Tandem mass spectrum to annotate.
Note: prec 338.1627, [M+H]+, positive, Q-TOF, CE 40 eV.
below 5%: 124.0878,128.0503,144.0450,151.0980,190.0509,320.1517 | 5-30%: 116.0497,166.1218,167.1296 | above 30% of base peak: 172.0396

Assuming [M+H]+, subtracting the adduct gives 338.1627 - 1.0073 = 337.1554 Da for the neutral.
Filtering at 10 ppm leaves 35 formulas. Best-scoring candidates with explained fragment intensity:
C16H24N3O3P -0.3 ppm, 100%
C15H20FN5O3 +1.2 ppm, 100%
C18H19N5O2 +4.6 ppm, 100%
C15H23N5O2S -5.4 ppm, 100%
C18H27NOS2 +6.0 ppm, 100%
Result: C18H19N5O2 (+4.6 ppm, RDBE 12). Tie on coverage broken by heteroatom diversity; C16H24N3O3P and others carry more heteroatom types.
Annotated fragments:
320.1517 C18H18N5O+, loss of water (H2O)
172.0396 C10H6NO2+, loss of C8H14N4
167.1296 C8H15N4+, loss of C10H5NO2
128.0503 C9H6N+, loss of C9H14N4O2
124.0878 C6H10N3+, loss of C12H10N2O2
116.0497 C8H6N+, loss of C10H14N4O2
Bond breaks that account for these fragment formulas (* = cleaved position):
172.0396 *C(=O)c1cc2ccccc2[nH]c1=O
167.1296 *N1CCn2c(nnc2C(C)C)C1
This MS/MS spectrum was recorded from O=c1[nH]c2ccccc2cc1C(=O)N1CCn2c(nnc2C(C)C)C1, which has the formula C18H19N5O2.
